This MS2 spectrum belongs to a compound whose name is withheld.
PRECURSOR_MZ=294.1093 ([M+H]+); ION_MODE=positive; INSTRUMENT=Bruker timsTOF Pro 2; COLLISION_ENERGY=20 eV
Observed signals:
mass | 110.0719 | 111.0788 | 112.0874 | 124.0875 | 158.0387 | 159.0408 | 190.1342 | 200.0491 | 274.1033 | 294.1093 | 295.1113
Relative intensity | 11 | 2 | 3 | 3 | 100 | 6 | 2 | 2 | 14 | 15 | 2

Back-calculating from [M+H]+, 294.1093 - 1.0073 yields a neutral mass of 293.1020 Da.
Taking C11H17F2N3O2S from the 33 candidates at 10 ppm (+3.6 ppm error, RDBE 4).
Annotated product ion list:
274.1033 C11H17FN3O2S+, loss of hydrogen fluoride (FH)
158.0387 C5H8N3OS+, loss of C6H10F2O
112.0874 C5H10N3+, loss of C6H8F2O2S
Annotation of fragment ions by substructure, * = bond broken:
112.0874 *N(C)c1ccn(C)n1
The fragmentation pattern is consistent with CN(c1ccn(C)n1)S(=O)(=O)CC1C(C)(C)C1(F)F, formula C11H17F2N3O2S.
